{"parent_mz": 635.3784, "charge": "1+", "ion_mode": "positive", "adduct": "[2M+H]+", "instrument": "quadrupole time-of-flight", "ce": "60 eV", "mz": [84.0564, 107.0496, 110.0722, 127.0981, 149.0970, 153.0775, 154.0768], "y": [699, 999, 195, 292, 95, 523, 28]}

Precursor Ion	C32H47N10O4+
Fragments	153.0775 C6H9N4O+, 127.0981 C5H11N4+, 110.0722 C5H8N3+, 107.0496 C7H7O+, 84.0564 C3H6N3+
Diagnostic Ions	107.0496 = hydroxybenzyl
Formula	C16H23N5O2
Smiles	CC(C)Oc1ccc(CNC(=O)NC(C)c2nncn2C)cc1
